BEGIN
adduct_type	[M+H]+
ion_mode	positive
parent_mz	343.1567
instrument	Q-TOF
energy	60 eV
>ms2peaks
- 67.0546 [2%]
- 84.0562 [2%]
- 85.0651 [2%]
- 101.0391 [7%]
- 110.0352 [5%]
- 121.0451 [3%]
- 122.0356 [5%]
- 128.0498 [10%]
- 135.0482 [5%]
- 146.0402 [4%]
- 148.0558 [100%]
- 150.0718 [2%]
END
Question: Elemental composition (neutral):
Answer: C18H19FN4O2
Question: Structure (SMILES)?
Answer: O=C(Cc1c[nH]c2cc(F)ccc12)Nc1cnn(CC2CCCO2)c1
